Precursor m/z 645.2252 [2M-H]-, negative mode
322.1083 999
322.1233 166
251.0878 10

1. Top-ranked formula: C19H17NO4
2. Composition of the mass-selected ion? C38H33N2O8-
3. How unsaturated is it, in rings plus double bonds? 12
4. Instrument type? Bruker timsTOF Pro 2
5. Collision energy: 20 eV
6. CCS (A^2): 243.0
